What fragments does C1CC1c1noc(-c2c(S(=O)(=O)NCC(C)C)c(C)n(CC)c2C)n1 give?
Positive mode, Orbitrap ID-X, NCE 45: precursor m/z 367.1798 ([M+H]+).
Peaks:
LARGE [30-100%]: 163.0866	197.0504	230.1287	246.1235	294.0906 | MEDIUM [5-30%]: 69.0334	70.0650	135.0552	151.0866	180.0479	182.0634	189.1023
